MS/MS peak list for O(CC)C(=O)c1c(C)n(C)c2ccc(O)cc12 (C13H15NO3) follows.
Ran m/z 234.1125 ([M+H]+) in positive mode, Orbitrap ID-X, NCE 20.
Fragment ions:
161.083|0.333 "C10H11NO+"
162.091|0.475 "C10H12NO+"
188.071|1.000 "C11H10NO2+"
190.123|0.140 "C12H16NO+"
206.081|0.230 "C11H12NO3+"
234.112|0.412 "C13H16NO3+"
